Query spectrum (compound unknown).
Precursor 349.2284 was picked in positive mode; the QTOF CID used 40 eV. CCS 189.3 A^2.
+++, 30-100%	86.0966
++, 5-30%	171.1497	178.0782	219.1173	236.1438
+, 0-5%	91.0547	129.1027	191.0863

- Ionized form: [M+H]+
- Neutral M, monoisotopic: 348.2202
- Any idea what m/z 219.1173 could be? C17H15+
- Interpret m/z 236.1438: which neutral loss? C6H11NO
- What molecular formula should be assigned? C23H28N2O
- Give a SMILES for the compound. CC(C)N(C)CC(=O)NCC1CC2c3ccccc3C1c1ccccc12
